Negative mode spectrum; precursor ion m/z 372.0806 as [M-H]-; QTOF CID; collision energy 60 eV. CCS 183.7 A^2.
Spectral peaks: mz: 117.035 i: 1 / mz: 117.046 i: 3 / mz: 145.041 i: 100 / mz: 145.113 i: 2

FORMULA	C18H13F2N3O4
PRECURSOR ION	C18H12F2N3O4-
FRAGMENTS	145.041 C8H5N2O-; 117.046 C7H5N2-
NAME	N-(2,2-difluoro-1,3-dioxaindan-5-yl)-3-(4-oxo-1,4-dihydrocinnolin-1-yl)propanamide
SMILES	c1c(NC(=O)CCn2ncc(=O)c3ccccc32)ccc2c1OC(F)(F)O2
